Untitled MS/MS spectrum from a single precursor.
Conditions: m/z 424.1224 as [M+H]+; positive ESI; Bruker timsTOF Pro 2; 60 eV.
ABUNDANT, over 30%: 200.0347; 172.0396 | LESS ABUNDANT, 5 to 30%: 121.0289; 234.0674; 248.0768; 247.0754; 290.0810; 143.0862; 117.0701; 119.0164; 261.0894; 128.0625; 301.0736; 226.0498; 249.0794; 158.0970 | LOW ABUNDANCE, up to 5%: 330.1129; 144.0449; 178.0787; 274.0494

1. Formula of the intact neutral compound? C23H21NO5S
2. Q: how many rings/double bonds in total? 14
3. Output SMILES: N1(C2CCS(=O)(=O)C2)C(=O)c2oc3ccccc3c(=O)c2C1c1ccc(CC)cc1
